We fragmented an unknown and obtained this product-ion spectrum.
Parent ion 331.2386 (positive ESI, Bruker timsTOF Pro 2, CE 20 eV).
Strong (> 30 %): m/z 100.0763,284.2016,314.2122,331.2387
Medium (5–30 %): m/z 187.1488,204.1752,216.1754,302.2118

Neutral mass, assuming [M+H]+: 331.2386 - 1.0073 = 330.2313 Da.
14 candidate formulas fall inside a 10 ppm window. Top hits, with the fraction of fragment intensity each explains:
C20H30N2O2 +1.8 ppm, 100%
C10H28F2N8O2 +3.0 ppm, 63%
C13H27FN8O +6.5 ppm, 49%
On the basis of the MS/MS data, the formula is C20H30N2O2 (+1.8 ppm; 7 rings and double bonds).
Breaking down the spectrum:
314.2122 C20H28NO2+, loss of ammonia (H3N)
302.2118 C19H28NO2+, loss of CH3N
284.2016 C19H26NO+, loss of CH5NO
216.1754 C15H22N+, loss of C5H9NO2
204.1752 C14H22N+, loss of C6H9NO2
187.1488 C14H19+, loss of C6H12N2O2
100.0763 C5H10NO+, loss of C15H21NO
Structural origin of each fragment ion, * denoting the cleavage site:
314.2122 *C1(C(=O)NCCc2ccc(C3CCCCC3)cc2)CCOCC1
204.1752 *NCCc1ccc(C2CCCCC2)cc1
187.1488 *CCc1ccc(C2CCCCC2)cc1
100.0763 *C1(N)CCOCC1
Note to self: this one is NC1(C(=O)NCCc2ccc(C3CCCCC3)cc2)CCOCC1, C20H30N2O2.
